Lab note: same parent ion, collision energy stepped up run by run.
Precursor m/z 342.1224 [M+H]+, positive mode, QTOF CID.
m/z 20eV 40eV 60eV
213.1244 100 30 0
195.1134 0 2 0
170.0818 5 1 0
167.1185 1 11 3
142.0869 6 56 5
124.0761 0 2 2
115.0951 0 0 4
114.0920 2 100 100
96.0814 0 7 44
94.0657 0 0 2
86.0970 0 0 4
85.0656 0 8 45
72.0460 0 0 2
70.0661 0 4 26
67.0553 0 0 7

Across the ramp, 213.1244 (C10H17N2O3+) is the base peak at the low end and 114.0920 (C6H12NO+) at the high end.
Formula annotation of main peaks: 213.1244 C10H17N2O3+, 167.1185 C9H15N2O+, 142.0869 C7H12NO2+, 114.0920 C6H12NO+, 96.0814 C6H10N+, 85.0656 C5H9O+, 70.0661 C4H8N+. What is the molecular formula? C15H20ClN3O4. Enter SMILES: O=C(CN1CCCCC(O)C1=O)NCCOc1ccc(Cl)cn1.
